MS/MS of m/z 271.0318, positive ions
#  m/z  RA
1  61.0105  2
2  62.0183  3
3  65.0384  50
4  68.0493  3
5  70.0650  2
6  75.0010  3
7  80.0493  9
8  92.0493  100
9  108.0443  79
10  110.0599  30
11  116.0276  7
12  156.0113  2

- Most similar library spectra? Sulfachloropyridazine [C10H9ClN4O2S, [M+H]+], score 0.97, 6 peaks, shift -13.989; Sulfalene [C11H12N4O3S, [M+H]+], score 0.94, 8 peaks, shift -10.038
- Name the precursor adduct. [M+H]+
- Which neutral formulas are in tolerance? C9H10N4O2S2 (0.0 ppm), C15H8FO2P (-0.3 ppm), C8H12ClFN2O3S (+1.5 ppm); 23 CHNOPSFCl formulas within 5 ppm
- Chemical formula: C9H10N4O2S2
- Peak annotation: 116.0276 C3H6N3S+, 92.0493 C6H6N+
- Substructure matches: aniline nitrogen, sulfonamide, benzene ring
- Tentative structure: Cc1nnc(NS(=O)(=O)c2ccc(N)cc2)s1
- What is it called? sulfamethizole
- MS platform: Orbitrap ID-X
- Which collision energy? NCE 60%
